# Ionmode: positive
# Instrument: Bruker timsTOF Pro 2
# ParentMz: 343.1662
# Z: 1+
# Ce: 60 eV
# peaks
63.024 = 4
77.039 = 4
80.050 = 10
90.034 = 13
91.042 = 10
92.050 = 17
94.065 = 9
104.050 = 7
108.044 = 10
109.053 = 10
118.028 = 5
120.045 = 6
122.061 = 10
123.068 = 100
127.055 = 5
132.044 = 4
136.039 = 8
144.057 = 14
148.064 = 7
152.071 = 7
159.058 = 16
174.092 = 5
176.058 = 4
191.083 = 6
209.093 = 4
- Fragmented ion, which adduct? [M+H]+
- Proposed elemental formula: C19H22N2O4
- Assigned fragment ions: 144.057 C10H8O+; 123.068 C7H9NO+; 92.050 C6H6N+
- Molecular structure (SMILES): COc1cccc(C2CC(O)CN2C(=O)c2cc(C)nc(OC)c2)c1
- Proposed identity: 1-(2-methoxy-6-methylpyridine-4-carbonyl)-5-(3-methoxyphenyl)pyrrolidin-3-ol
